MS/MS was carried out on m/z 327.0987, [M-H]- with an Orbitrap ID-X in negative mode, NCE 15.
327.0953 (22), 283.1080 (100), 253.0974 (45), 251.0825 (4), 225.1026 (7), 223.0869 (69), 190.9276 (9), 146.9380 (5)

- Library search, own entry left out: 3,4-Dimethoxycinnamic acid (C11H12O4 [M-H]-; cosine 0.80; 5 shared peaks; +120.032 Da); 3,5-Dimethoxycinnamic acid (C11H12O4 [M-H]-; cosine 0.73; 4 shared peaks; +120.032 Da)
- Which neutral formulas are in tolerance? C17H16N2O5 (+0.2 ppm), C23H14F2 (-1.2 ppm), C10H18F6N2OS (+4.8 ppm); 35 CHNOPSFCl formulas within 5 ppm
- Neutral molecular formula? C17H16N2O5
- Assign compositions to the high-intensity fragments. 283.1080 C16H15N2O3-, 253.0974 C15H13N2O2-, 251.0825 C15H11N2O2-, 225.1026 C14H13N2O-, 223.0869 C14H11N2O-
- Proposed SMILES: COc1cc2nc(O)c3c(C)nc(C)c(C(=O)O)c3c2cc1OC
